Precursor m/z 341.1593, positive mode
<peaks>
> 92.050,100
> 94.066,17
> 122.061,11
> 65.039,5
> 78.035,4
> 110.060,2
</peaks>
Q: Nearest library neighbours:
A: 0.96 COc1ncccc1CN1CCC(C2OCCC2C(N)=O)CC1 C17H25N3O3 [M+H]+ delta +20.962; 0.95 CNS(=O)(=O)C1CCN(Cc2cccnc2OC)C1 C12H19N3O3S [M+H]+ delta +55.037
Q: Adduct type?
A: [M+H]+
Q: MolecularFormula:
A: C16H19F3N4O
Q: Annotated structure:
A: COc1ncccc1CN1CCC(c2nc(C(F)(F)F)c[nH]2)CC1
Q: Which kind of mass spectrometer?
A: Bruker timsTOF Pro 2
Q: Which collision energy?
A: 60 eV
Q: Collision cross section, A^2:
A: 172.7
